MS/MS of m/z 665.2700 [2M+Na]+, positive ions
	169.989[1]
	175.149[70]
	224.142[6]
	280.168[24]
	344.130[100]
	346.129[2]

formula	C17H23NO3S
precursor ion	C34H46N2NaO6S2+
fragments	344.130 C17H23NNaO3S+; 175.149 C13H19+
smiles	Cc1cc(C(C)(C)C)cc(C)c1CS(=O)(=O)Cc1ccon1
instrument	Bruker timsTOF Pro 2
collision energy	40 eV
ccs	255.5
